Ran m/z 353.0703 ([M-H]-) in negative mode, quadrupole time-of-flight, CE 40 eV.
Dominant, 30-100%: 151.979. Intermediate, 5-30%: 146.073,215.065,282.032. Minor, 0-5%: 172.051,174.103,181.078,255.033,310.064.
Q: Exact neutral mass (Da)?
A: 354.0762
Q: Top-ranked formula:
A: C15H13F3N4OS
Q: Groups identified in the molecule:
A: amide; benzene ring; imidazole; thiazole; trifluoromethyl
Q: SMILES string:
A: CCn1c(NC(=O)c2csc(C(F)(F)F)n2)nc2cc(C)ccc21
